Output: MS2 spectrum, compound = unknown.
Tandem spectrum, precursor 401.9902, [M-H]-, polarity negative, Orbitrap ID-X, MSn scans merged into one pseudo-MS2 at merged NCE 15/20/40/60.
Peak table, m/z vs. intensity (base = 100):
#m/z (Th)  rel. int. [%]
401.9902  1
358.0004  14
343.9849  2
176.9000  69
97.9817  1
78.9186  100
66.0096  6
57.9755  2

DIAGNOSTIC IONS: 78.9186 = bromide
FORMULA: C17H14BrN3O2S
RDBE: 12
SMILES: O=C(O)CSc1nnc(Br)n1-c1ccc(C2CC2)c2ccccc12
NAME: Lesinurad
